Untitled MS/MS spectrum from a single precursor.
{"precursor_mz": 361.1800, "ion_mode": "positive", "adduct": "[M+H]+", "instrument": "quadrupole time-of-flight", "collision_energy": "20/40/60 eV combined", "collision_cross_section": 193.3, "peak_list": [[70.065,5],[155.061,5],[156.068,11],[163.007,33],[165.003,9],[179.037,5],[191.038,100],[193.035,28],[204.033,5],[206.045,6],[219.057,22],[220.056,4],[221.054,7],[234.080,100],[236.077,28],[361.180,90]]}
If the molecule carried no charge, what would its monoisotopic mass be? 360.1717
Fragmentation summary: 234.080 C12H13ClN3+, 220.056 C12H11ClNO+, 204.033 C10H7ClN3+, 191.038 C10H8ClN2+, 179.037 C9H8ClN2+, 163.007 C8H4ClN2+, 156.068 C10H8N2+, 70.065 C4H8N+
Can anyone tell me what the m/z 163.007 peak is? C8H4ClN2+
Deduce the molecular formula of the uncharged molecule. C19H25ClN4O
Functional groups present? amide; tertiary amine; aniline nitrogen; nitrile; benzene ring; piperazine; aryl chloride
Enter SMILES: N#Cc1c(Cl)cccc1N1CCN(CC(=O)N2CCCCCC2)CC1
Name: 2-{4-[2-(azepan-1-yl)-2-oxoethyl]piperazin-1-yl}-6-chlorobenzonitrile
